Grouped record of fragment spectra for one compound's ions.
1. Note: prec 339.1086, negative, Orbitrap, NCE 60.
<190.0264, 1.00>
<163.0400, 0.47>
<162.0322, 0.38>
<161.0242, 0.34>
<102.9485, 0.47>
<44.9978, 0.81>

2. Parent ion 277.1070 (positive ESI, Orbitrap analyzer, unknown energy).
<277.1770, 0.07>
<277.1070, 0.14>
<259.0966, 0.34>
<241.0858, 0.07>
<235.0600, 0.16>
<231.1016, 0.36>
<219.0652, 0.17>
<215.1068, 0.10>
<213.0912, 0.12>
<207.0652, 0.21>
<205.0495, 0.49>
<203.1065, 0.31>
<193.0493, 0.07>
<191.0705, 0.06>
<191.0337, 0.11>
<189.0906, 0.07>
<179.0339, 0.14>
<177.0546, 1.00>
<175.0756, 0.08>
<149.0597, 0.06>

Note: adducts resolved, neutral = 294.1104 from 339.1086 as [M+HCOO]-, 294.1103 from 277.1070 as [M+H-H2O]+.
{"formula": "C15H18O6", "fragments": "from the [M+H-H2O]+ precursor, 259.0966 C15H15O4+, 231.1016 C14H15O3+, 205.0495 C11H9O4+, 203.1065 C13H15O2+, 177.0546 C10H9O3+", "class": "Isocoumarins and derivatives", "name": "3-(2,4-dihydroxypentyl)-8-hydroxy-6-methoxyisochromen-1-one", "smiles": "COc1cc(O)c2c(=O)oc(CC(O)CC(C)O)cc2c1"}
